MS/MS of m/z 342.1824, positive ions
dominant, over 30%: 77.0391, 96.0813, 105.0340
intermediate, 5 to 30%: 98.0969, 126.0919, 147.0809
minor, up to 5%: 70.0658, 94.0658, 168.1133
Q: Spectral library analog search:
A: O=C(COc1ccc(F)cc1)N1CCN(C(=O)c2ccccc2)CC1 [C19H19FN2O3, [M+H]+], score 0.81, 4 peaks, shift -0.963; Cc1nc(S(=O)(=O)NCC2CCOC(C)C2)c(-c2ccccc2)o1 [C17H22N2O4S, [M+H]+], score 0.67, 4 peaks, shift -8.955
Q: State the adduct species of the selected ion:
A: [M+H]+
Q: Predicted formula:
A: C19H23N3O3
Q: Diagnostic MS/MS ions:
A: 77.0391 = phenyl
Q: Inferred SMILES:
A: c1ccc(C2(c3nc(C4CN5CCCC5CO4)no3)CCCO2)cc1
Q: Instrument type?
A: Bruker timsTOF Pro 2
Q: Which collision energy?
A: 60 eV
